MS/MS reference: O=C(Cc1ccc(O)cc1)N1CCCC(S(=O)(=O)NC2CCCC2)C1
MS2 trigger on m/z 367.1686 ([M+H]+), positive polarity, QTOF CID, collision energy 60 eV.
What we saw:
107.0498=100 C7H7O+, 84.0816=55 C5H10N+, 77.0393=10 C6H5+, 79.0550=2 C6H7+
